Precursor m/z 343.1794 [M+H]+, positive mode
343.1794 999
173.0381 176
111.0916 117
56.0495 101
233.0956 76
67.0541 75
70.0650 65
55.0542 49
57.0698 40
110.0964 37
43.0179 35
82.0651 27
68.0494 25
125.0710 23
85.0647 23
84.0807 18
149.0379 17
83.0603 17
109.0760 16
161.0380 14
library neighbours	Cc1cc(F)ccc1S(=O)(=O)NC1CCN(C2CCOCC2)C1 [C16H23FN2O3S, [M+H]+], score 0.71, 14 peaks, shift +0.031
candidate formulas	C10H27ClN8OS (+1.2 ppm), C15H26N4O3S (-1.3 ppm), C16H32Cl2O3 (-2.1 ppm), C15H24ClFN6 (-4.0 ppm), C12H27FN4O4S (-4.6 ppm); 21 CHNOPSFCl formulas within 5 ppm
formula	C15H26N4O3S
precursor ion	C15H27N4O3S+
fragments	173.0381 C6H9N2O2S+; 111.0916 C6H11N2+; 56.0495 C3H6N+
diagnostic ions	70.0650 = pyrrolinium (proline/pyrrolidine immonium), 57.0698 = butyl cation
groups	tertiary amine, sulfonamide, pyrrolidine, pyrazole
smiles	Cc1nn(C)c(C)c1S(=O)(=O)NC1CCN(C2CCOCC2)C1
instrument	Orbitrap ID-X, MSn scans merged into one pseudo-MS2
collision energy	merged NCE 15/20/40/45/60
